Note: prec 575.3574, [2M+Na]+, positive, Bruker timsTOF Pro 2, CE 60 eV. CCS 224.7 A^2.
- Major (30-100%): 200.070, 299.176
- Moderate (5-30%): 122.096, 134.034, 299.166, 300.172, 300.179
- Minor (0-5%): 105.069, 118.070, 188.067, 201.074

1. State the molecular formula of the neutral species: C16H24N2O2
2. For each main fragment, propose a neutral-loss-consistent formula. 200.070 C12H10NO2+; 122.096 C8H12N+; 105.069 C8H9+
3. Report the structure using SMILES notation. C(=O)(NCc1cccc(COC)c1)N(C)C(C)C1CC1
